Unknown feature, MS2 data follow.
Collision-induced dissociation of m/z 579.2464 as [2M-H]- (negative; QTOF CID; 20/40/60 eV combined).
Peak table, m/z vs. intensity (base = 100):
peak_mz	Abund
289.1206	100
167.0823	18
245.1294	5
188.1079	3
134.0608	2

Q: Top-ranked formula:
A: C15H18N2O4
Q: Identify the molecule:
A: 4-[2-(methylcarbamoyl)piperidine-1-carbonyl]benzoic acid
Q: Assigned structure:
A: CNC(=O)C1CCCCN1C(=O)c1ccc(C(=O)O)cc1
